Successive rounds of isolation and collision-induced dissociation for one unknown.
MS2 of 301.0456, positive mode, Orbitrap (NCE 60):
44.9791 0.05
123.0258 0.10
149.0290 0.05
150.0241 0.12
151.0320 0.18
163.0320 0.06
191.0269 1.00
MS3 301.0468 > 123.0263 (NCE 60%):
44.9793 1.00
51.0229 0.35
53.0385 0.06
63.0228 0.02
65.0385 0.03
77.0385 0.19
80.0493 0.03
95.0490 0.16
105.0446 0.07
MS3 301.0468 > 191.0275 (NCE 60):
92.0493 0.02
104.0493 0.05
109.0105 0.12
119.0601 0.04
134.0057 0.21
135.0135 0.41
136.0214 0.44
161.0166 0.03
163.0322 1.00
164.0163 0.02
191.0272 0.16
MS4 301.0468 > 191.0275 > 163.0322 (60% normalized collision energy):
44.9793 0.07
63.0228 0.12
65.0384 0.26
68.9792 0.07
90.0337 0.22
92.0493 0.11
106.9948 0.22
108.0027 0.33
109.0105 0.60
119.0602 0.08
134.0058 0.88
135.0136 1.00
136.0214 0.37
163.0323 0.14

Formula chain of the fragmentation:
C15H13N2OS2+ -(C8H6N2OS)-> C7H7S+
C15H13N2OS2+ -(C6H6S)-> C9H7N2OS+ -(CO)-> C8H7N2S+
Q: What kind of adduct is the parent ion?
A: [M+H]+
Q: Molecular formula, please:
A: C15H12N2OS2
Q: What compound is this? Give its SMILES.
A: c12ccc(NC(=O)CSc3ccccc3)cc1ncs2
